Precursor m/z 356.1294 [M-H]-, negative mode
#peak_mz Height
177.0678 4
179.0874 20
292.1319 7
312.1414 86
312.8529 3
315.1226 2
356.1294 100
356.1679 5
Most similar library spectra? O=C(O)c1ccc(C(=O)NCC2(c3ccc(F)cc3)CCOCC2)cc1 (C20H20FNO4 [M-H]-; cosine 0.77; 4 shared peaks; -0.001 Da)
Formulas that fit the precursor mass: C18H22F3NOS (-2.1 ppm), C20H20FNO4 (-2.7 ppm), C14H25ClFNO6 (+3.5 ppm), C15H24ClN5OS (-6.5 ppm), C12H25ClFN5O2S (-9.7 ppm); 71 CHNOPSFCl formulas within 10 ppm
Top-ranked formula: C20H20FNO4
Fragment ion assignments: 312.1414 C19H19FNO2-, 292.1319 C19H18NO2-, 179.0874 C11H12FO-
Functional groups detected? carboxylic acid; amide; benzene ring; aryl fluoride
Suggested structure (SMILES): O=C(O)c1ccc(C(=O)NCC2(c3cccc(F)c3)CCOCC2)cc1
MS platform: Bruker timsTOF Pro 2
Collision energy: 20/40/60 eV combined
Collision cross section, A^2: 216.1
